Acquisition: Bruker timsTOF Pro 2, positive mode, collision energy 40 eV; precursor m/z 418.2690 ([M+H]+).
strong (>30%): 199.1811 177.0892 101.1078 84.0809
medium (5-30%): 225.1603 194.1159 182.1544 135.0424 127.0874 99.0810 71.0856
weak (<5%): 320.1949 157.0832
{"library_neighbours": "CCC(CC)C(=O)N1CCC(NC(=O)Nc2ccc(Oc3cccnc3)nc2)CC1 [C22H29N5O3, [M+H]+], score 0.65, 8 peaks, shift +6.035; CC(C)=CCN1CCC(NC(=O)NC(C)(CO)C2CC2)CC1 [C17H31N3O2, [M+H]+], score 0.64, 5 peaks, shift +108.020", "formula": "C21H34F3N3O2", "diagnostic_ions": "84.0809 = tetrahydropyridinium (piperidine type)", "rdbe": "5", "name": "3-[1-(2-ethylbutanoyl)piperidin-4-yl]-1-[4-(trifluoromethyl)bicyclo[2.2.2]octan-1-yl]urea", "smiles": "CCC(CC)C(=O)N1CCC(NC(=O)NC23CCC(C(F)(F)F)(CC2)CC3)CC1"}
